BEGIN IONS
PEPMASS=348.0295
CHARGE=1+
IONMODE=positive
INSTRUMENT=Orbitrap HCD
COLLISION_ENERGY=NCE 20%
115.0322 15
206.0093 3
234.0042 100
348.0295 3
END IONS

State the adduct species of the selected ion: [M+H]+
Which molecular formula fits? C15H13N3OS3
Parent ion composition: C15H14N3OS3+
Major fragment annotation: 234.0042 C11H8NOS2+; 206.0093 C10H8NS2+; 115.0322 C4H7N2S+
Any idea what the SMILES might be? Cc1csc(NC(=O)CSc2nc(-c3ccccc3)cs2)n1
Exam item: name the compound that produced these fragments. N-(4-methyl-1,3-thiazol-2-yl)-2-[(4-phenyl-1,3-thiazol-2-yl)sulfanyl]acetamide
